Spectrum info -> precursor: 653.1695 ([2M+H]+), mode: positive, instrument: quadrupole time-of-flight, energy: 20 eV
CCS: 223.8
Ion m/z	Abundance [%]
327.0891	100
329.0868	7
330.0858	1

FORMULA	C14H13F3N4S
FRAGMENTS	327.0891 C14H14F3N4S+
RDBE	9
